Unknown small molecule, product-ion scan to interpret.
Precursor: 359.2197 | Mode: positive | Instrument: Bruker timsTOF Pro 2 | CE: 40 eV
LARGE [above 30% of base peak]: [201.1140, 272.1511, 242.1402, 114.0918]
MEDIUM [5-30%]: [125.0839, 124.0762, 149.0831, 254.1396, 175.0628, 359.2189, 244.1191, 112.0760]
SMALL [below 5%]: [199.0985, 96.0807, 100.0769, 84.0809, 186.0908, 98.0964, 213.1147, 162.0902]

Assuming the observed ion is [M+H]+, M is 359.2197 - 1.0073 = 358.2124 Da.
With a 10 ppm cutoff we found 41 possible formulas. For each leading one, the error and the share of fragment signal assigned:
C18H26N6O2 +2.0 ppm, 100%
C16H31N4O3P -2.7 ppm, 70%
C10H30N8O4S +3.8 ppm, 76%
C17H30N2O6 +5.7 ppm, 96%
C15H32F2N2O3S +6.3 ppm, 73%
Formula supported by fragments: C18H26N6O2, +2.0 ppm, RDBE 9.
Main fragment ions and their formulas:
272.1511 C14H18N5O+, loss of morpholine (C4H9NO)
254.1396 C14H16N5+, loss of C4H11NO2
244.1191 C12H14N5O+, loss of C6H13NO
242.1402 C13H16N5+, loss of C5H11NO2
201.1140 C11H13N4+, loss of C7H14N2O2
175.0628 C8H7N4O+, loss of C10H20N2O
149.0831 C7H9N4+, loss of C11H18N2O2
124.0762 C7H10NO+, loss of C11H17N5O
114.0918 C6H12NO+, loss of C12H15N5O
Cleavage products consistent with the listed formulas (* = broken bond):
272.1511 *CCN1CCCC(Nc2ccnc3c2cnn3C)C1=O
244.1191 *N1CCCC(Nc2ccnc3c2cnn3C)C1=O
201.1140 *CCCC(*)Nc1ccnc2c1cnn2C
149.0831 *Nc1ccnc2c1cnn2C
Best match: 3-({1-methyl-1H-pyrazolo[3,4-b]pyridin-4-yl}amino)-1-[2-(morpholin-4-yl)ethyl]piperidin-2-one (C18H26N6O2), SMILES c1cnc2c(cnn2C)c1NC1CCCN(CCN2CCOCC2)C1=O
